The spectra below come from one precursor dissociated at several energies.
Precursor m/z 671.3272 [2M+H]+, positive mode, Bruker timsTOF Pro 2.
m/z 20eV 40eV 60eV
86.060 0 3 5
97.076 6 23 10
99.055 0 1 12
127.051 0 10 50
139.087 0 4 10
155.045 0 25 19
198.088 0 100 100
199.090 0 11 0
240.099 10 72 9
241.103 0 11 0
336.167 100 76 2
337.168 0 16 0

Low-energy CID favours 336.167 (C15H22N5O4+), whereas high-energy CID favours 198.088 (C8H12N3O3+).
Fragments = 336.167 C15H22N5O4+, 198.088 C8H12N3O3+, 155.045 C6H7N2O3+, 127.051 C5H7N2O2+, 99.055 C4H7N2O+, 97.076 C5H9N2+
Formula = C15H21N5O4
Smiles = Cc1n[nH]c(C)c1C1COCCN1C(=O)CN1C(=O)CN(C)C1=O
Name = 3-{2-[3-(3,5-dimethyl-1H-pyrazol-4-yl)morpholin-4-yl]-2-oxoethyl}-1-methylimidazolidine-2,4-dione
